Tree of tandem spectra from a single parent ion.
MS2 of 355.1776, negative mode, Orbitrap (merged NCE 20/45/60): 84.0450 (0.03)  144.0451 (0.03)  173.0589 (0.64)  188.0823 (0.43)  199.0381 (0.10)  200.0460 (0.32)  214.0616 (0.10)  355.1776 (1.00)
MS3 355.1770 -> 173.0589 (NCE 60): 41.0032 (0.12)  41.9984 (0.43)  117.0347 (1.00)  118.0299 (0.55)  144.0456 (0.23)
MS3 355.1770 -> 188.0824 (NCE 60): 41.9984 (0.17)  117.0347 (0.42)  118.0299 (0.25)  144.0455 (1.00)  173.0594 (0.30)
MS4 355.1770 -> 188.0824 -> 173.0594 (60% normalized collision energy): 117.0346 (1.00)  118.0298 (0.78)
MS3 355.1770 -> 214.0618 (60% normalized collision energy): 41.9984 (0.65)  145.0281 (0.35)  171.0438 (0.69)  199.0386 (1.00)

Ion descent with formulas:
C19H23N4O3- -(C10H16NO2)-> C9H7N3O-
C19H23N4O3- -(C9H13NO2)-> C10H10N3O- -(CH3)-> C9H7N3O-
C19H23N4O3- -(C8H15NO)-> C11H8N3O2-
Q: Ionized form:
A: [M-H]-
Q: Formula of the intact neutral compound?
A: C19H24N4O3
Q: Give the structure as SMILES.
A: COc1ccccc1-c1cc(NC(=O)C(C(C)C)N2CCCC2=O)n[nH]1
Q: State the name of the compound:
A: N-[3-(2-methoxyphenyl)-1H-pyrazol-5-yl]-3-methyl-2-(2-oxopyrrolidin-1-yl)butanamide
